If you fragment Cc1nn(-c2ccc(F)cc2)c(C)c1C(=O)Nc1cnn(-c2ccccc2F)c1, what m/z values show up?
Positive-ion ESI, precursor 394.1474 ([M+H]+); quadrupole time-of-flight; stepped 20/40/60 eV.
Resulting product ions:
217.0778 999
394.1477 603
148.0560 101
136.0562 94
191.0985 59
177.0509 41
122.0408 39
149.0547 37
174.0591 30
95.0295 26
151.0675 24
146.0482 23
CCS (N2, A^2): 202.9
